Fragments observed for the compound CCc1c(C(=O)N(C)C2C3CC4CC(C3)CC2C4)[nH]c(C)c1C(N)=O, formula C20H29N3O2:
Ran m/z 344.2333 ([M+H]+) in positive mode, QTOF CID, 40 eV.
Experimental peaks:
BIG PEAKS, 30-100% | 135.1173 / 179.0818
MID-SIZE PEAKS, 5-30% | 166.1594 / 93.0701 / 162.0555 / 107.0863 / 110.0967 / 210.1242 / 79.0546 / 67.0546 / 136.0760 / 153.1028
SMALL PEAKS, 0-5% | 192.1137 / 77.0389 / 91.0547 / 81.0704
